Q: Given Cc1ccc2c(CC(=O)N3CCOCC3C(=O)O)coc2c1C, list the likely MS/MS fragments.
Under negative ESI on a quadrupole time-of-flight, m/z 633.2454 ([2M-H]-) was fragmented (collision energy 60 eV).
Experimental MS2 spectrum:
strong (>30%): 130.051 [C5H8NO3-]
medium (5-30%): 159.081 [C11H11O-] 185.060 [C12H9O2-] 203.072
weak (<5%): 272.130 [C16H18NO3-]
CCS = 238.4
